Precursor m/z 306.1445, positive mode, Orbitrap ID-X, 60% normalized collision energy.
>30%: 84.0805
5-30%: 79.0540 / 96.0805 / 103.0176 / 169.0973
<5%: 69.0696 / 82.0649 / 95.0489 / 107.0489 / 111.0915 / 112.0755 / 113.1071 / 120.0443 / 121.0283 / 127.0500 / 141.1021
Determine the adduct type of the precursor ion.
[M+H]+
Molecular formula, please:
C15H19N3O4
What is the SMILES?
CC1CCNC(=O)C1NC(=O)COc1ccc(C(N)=O)cc1
